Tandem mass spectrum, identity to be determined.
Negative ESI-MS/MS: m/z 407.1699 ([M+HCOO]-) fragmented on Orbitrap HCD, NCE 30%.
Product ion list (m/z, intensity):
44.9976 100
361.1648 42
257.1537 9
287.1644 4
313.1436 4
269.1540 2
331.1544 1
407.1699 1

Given [M+HCOO]-, one obtains M = 407.1699 - 44.9982 = 362.1717 Da.
How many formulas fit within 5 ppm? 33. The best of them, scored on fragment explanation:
C14H27FN6S2 -1.6 ppm, 39%
C10H24F2N6O6 -2.3 ppm, 39%
C20H26O6 -3.4 ppm, 39%
Parsimony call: C20H26O6 (-3.4 ppm, RDBE 8) beats C14H27FN6S2, which covers the fragments equally but needs more heteroatom kinds.
Assigned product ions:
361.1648 C20H25O6-, loss of formic acid from the adduct (CH2O2)
313.1436 C19H21O4-, loss of C2H6O4
287.1644 C18H23O3-, loss of C3H4O5
257.1537 C17H21O2-, loss of C4H6O6
44.9976 CHO2-, loss of C20H26O6
Fragment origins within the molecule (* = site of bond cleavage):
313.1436 *CC12C(CCC(C)(C)C1*)OC(=O)C13CC(CC(O)C12)C(=C)C3=O
Structure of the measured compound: Nodosin, C20H26O6, C=C1C(=O)C23CC1CC(O)C2C12COC(O)C1C(C)(C)CCC2OC3=O.
State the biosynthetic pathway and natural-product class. Terpenoids > Diterpenoids > Secokaurane diterpenoids
